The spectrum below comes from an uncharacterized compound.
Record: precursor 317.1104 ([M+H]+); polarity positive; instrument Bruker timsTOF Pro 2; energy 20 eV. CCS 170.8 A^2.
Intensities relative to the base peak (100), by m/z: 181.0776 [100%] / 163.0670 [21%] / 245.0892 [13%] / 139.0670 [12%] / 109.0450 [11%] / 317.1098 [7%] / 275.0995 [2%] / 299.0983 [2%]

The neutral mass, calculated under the [M+H]+ assumption, is 317.1104 - 1.0073 = 316.1031 Da.
Got 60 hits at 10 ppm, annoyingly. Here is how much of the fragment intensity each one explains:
C18H18FO2P +0.9 ppm, 100%
C14H15F3N2O3 -1.1 ppm, 100%
C17H14F2N2O2 +2.5 ppm, 100%
C17H14F2N2O2 or C18H18FO2P? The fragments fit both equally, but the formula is C17H14F2N2O2 (+2.5 ppm, RDBE 11).
Annotated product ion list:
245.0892 C14H11F2N2+, loss of C3H4O2
181.0776 C9H10FN2O+, loss of C8H5FO
163.0670 C9H8FN2+, loss of C8H7FO2
139.0670 C7H8FN2+, loss of C10H7FO2
109.0450 C7H6F+, loss of C10H9FN2O2; fluorobenzyl
Cleavage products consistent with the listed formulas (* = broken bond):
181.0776 *N1CCC(=O)Nc2cc(F)ccc21
109.0450 *Cc1cccc(F)c1
The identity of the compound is O=C1CCN(C(=O)Cc2cccc(F)c2)c2ccc(F)cc2N1, formula C17H14F2N2O2.
